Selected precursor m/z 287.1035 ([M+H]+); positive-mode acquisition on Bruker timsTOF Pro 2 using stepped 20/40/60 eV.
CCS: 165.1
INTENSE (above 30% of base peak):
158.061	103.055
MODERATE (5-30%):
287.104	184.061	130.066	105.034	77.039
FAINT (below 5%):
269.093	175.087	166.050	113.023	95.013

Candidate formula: C15H14N2O4
Structure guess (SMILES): O=C(O)C1(C(=O)NCc2coc(-c3ccccc3)n2)CC1
